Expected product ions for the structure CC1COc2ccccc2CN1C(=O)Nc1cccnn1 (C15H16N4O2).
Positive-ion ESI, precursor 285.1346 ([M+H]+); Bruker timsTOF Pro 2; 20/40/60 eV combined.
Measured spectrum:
77.0394	0.45
79.0551	0.23
84.0453	0.08
91.0547	0.52
107.0497	1.00
117.0705	0.12
119.0861	0.50
122.0354	0.80
129.0705	0.05
131.0733	0.04
147.0810	0.97
164.1077	0.76
172.0765	0.05
179.0934	0.27
190.0870	0.96
285.1353	0.88
Ion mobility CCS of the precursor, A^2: 162.4
